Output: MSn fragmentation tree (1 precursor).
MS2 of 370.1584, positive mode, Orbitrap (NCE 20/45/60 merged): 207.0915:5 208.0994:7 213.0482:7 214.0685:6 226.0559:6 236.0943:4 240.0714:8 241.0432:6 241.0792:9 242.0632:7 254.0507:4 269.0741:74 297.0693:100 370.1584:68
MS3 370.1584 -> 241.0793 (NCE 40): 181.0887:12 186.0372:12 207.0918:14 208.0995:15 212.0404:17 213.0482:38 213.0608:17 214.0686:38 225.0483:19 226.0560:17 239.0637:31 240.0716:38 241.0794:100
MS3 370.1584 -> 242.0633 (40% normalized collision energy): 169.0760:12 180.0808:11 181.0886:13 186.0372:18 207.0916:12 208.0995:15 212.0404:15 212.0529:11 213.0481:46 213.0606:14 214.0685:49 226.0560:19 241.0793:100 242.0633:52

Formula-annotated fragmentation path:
C20H24N3O2S+ -(C6H11NO2)-> C14H13N2S+
Question: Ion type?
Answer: [M+H]+
Question: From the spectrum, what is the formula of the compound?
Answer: C20H23N3O2S
Question: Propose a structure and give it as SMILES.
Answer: CCN(CC)C(=O)c1sc2nc(-c3ccco3)c3c(c2c1N)CCCC3
